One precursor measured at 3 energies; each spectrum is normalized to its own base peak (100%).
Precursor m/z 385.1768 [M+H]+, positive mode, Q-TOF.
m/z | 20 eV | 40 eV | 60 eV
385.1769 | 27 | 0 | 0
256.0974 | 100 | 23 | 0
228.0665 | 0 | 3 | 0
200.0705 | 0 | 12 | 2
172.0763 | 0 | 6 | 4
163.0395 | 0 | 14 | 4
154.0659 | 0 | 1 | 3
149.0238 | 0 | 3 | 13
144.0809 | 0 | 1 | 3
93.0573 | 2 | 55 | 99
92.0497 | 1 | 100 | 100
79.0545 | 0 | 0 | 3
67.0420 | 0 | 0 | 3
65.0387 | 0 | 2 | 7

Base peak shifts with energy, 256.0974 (C15H14NO3+) first, then 92.0497 (C6H6N+) at the top of the ramp.
1. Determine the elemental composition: C21H24N2O5
2. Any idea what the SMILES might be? CCOc1cc(C(=O)N2CCC(C(=O)O)CC2)ccc1OCc1cccnc1
